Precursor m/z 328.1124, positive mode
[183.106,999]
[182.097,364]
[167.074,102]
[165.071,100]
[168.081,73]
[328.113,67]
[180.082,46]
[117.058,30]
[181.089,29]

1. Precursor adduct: [M+H]+
2. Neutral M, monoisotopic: 327.1041
3. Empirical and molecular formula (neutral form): C17H17N3O2S
4. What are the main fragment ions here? 183.106 C13H13N+, 182.097 C13H12N+, 168.081 C12H10N+, 167.074 C12H9N+, 165.071 C13H9+
5. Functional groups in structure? aniline nitrogen, sulfonamide, benzene ring, imidazole
6. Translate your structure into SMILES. CN(c1ccccc1-c1ccccc1)S(=O)(=O)c1cn(C)cn1
7. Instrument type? Bruker timsTOF Pro 2
8. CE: 20/40/60 eV combined
9. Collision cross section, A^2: 170.8
